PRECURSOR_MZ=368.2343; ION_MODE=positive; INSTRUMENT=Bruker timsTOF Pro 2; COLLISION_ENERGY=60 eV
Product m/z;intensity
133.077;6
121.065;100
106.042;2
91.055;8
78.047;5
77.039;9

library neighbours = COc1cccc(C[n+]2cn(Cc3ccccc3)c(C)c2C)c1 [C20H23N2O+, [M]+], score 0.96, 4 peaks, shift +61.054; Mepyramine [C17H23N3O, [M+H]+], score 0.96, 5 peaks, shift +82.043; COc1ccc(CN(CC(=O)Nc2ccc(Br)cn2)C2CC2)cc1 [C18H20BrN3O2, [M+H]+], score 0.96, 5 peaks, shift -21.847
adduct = [M+H]+
candidate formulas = C20H34NO3P (-1.7 ppm), C22H29N3O2 (+2.8 ppm), C17H27F2N7 (-7.0 ppm); 31 CHNOPSFCl formulas within 10 ppm
formula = C22H29N3O2
diagnostic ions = 121.065 = methoxybenzyl; 91.055 = benzyl/tropylium; 77.039 = phenyl
smiles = COc1ccc(CN(C)C(=O)C2C3CCC2(c2ccnn2C(C)C)C3)cc1
